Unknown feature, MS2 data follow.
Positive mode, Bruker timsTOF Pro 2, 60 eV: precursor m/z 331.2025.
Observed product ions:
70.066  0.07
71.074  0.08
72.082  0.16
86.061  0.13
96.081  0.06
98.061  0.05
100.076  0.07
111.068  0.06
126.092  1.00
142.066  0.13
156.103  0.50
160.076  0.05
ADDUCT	[M+H]+
FORMULA	C19H26N2O3
SMILES	O=C(CCN1CCOC2(CCOC2)C1)N1CCc2ccccc2C1
